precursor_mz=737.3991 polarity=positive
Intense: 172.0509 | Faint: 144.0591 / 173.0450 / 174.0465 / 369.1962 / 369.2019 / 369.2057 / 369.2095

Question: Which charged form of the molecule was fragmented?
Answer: [2M+H]+
Question: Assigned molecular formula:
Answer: C19H24N6O2
Question: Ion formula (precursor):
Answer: C38H49N12O4+
Question: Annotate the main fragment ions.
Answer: 172.0509 C9H6N3O+
Question: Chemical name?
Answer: 2-(2-methylpropyl)-7-[4-(1H-1,2,4-triazol-5-yl)benzoyl]-octahydroimidazo[1,5-a]pyrazin-3-one
Question: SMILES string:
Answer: c1(C(=O)N2CCN3C(=O)N(CC(C)C)CC3C2)ccc(-c2ncn[nH]2)cc1
Question: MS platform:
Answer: Bruker timsTOF Pro 2
Question: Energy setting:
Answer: 60 eV
Question: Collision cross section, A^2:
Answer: 265.2
